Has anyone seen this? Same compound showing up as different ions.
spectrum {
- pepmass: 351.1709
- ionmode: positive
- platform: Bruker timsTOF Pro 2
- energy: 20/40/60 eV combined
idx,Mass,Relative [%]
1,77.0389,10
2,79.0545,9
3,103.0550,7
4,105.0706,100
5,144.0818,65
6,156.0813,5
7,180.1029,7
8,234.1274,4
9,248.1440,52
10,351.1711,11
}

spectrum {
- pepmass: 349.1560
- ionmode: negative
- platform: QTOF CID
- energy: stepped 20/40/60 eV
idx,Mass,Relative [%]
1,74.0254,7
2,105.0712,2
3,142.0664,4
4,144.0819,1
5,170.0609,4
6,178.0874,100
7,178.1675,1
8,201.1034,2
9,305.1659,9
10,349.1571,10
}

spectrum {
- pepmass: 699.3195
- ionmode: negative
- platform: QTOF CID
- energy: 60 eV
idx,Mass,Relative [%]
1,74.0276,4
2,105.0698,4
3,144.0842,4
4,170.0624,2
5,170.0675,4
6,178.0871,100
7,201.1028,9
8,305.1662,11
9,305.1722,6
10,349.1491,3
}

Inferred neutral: 350.1636 from 351.1709 as [M+H]+; 350.1633 from 349.1560 as [M-H]-; 350.1634 from 699.3195 as [2M-H]-
State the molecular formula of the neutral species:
C21H22N2O3
Determine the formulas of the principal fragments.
from the [2M-H]- precursor, 305.1662 C20H21N2O-; 201.1028 C12H13N2O-; 178.0871 C10H12NO2-; 105.0698 C8H9-
Structure, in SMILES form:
O=C(O)CN(Cc1ccccc1C)C(=O)Cc1c[nH]c2cccc(C)c12
